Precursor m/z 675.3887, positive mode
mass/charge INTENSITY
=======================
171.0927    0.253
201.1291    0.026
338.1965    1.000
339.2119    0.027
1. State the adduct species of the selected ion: [2M+H]+
2. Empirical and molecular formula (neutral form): C19H23N5O
3. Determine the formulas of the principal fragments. 338.1965 C19H24N5O+, 171.0927 C11H11N2+
4. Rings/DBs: 11
5. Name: [(3-methyl-1-phenyl-1H-pyrazol-4-yl)methyl]({[(2S,3R)-2-(1H-pyrazol-4-yl)oxolan-3-yl]methyl})amine
6. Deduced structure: Cc1nn(-c2ccccc2)cc1CNCC1CCOC1c1cn[nH]c1
7. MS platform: Bruker timsTOF Pro 2
8. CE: 20 eV
9. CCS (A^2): 256.2
